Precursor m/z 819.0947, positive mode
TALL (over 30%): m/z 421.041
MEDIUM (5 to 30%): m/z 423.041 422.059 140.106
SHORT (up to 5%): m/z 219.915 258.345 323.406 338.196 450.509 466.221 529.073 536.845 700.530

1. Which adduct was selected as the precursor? [2M+Na]+
2. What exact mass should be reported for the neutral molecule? 398.0526
3. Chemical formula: C17H19ClN2O3S2
4. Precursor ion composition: C34H38Cl2N4NaO6S4+
5. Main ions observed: 140.106 C8H14NO+
6. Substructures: carboxylic acid, amide, piperidine, thiophene, thiazole, aryl chloride
7. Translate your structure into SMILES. O=C(O)CCC1CCCN(C(=O)Cc2csc(-c3ccc(Cl)s3)n2)C1
8. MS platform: Bruker timsTOF Pro 2
9. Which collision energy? 60 eV
10. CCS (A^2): 252.0
